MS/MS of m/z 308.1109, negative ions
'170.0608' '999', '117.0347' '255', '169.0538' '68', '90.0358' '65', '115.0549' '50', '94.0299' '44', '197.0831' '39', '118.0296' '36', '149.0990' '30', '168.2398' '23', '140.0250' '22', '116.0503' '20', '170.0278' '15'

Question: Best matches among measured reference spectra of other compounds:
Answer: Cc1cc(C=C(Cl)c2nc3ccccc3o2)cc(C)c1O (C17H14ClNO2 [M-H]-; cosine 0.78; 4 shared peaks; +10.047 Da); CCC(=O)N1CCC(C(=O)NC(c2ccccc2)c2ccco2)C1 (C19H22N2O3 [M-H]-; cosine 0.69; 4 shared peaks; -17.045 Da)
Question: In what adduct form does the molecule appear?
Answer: [M-H]-
Question: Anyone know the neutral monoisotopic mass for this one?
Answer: 309.1176
Question: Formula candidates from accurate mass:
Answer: C16H17F2NO3 (+1.7 ppm), C16H20FNO2S (-5.5 ppm), C9H20N5O5P (-6.6 ppm), C9H14F3N7O2 (+6.7 ppm), C13H21F2NO3S (-9.2 ppm); 33 CHNOPSFCl formulas within 10 ppm
Question: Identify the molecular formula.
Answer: C16H17F2NO3
Question: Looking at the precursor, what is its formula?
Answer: C16H16F2NO3-
Question: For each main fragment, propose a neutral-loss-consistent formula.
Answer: 170.0608 C11H8NO-, 169.0538 C11H7NO-, 117.0347 C8H5O-
Question: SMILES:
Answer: C1CC(N(Cc2c(C(=O)O)oc3ccccc23)CC(F)F)C1
Question: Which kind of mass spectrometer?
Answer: Bruker timsTOF Pro 2
Question: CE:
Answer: 60 eV
Question: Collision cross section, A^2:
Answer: 170.7
